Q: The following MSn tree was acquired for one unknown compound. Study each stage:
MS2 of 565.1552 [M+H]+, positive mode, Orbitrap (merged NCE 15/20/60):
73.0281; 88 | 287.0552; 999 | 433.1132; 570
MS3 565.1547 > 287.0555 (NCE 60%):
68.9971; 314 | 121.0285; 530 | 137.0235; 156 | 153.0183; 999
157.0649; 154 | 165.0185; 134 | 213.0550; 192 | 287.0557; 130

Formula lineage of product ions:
C26H29O14+ -(C11H18O8)-> C15H11O6+
- Formula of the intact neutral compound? C26H28O14
- Assign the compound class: Flavonoids / Flavonoid glycosides
- Metabolite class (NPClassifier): Shikimates and Phenylpropanoids > Flavonoids
- Library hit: Kaenpferol 3-xyloside 7-rhamnoside
- Which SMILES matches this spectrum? CC1OC(Oc2cc(O)c3c(=O)c(OC4OCC(O)C(O)C4O)c(-c4ccc(O)cc4)oc3c2)C(O)C(O)C1O
